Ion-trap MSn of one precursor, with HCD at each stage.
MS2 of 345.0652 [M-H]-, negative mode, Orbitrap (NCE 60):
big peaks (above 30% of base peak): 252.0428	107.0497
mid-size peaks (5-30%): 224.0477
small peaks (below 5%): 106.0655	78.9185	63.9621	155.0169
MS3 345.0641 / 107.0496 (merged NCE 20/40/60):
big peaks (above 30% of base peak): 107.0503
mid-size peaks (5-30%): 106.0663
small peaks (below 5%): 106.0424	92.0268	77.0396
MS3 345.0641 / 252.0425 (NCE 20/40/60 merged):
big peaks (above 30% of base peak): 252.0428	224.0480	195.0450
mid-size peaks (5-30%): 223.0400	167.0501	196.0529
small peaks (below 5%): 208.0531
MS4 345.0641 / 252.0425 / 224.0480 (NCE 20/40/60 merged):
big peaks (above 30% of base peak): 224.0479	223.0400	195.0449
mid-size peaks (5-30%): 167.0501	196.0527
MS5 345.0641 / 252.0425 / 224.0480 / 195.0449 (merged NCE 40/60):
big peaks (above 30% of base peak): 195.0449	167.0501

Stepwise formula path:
C17H14ClN2O4-, minus C10H7ClN2O3 gives C7H7O-
Q: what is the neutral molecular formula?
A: C17H15ClN2O4
Q: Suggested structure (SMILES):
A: Cc1ccc(OCC(=O)NN=Cc2cc3c(cc2Cl)OCO3)cc1
